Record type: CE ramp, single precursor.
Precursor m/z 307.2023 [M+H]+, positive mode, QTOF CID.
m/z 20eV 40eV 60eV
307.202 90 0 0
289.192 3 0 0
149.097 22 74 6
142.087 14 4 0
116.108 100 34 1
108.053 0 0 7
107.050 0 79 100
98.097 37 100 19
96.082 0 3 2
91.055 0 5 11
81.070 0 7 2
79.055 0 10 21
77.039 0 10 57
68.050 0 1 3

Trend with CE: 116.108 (C6H14NO+) dominant early, 107.050 (C7H7O+) dominant late.
formula: C17H26N2O3
smiles: C1(C(C)O)CCN(C(=O)NCc2cccc(OCCC)c2)C1
